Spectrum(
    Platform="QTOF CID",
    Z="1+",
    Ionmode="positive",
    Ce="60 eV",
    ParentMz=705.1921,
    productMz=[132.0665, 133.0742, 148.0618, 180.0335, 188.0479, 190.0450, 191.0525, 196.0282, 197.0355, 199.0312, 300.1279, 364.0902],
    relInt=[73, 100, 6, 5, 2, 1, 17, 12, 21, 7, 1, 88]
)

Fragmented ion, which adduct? [2M+Na]+
Write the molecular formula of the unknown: C15H17F2N3O2S
Which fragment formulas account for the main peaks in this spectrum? 364.0902 C15H17F2N3NaO2S+; 133.0742 C6H10N2Na+
Inferred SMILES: CC(C)n1cnc(S(=O)(=O)N2CCCc3cc(F)cc(F)c32)c1
